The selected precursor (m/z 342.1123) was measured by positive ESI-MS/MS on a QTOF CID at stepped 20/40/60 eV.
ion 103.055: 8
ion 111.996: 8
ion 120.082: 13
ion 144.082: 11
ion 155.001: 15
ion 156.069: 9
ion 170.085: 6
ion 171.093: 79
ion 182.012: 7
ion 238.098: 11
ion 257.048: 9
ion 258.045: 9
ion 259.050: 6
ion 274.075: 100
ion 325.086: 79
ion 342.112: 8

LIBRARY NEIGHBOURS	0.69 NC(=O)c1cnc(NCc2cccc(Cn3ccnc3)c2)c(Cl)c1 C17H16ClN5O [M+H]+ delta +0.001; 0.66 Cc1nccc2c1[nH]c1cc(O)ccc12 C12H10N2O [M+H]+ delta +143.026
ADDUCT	[M+H]+
CANDIDATE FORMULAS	C17H16ClN5O (+2.0 ppm), C9H20ClN7O3S (+3.9 ppm), C18H11N7O (+7.4 ppm); 77 CHNOPSFCl formulas within 10 ppm
FORMULA	C17H16ClN5O
NEUTRAL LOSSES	H3N (ammonia) to 325.086
GROUPS	amide, benzene ring, pyridine, pyrazole, aryl chloride
NAME	5-chloro-6-[({3-[(1H-pyrazol-1-yl)methyl]phenyl}methyl)amino]pyridine-3-carboxamide
SMILES	NC(=O)c1cnc(NCc2cccc(Cn3cccn3)c2)c(Cl)c1
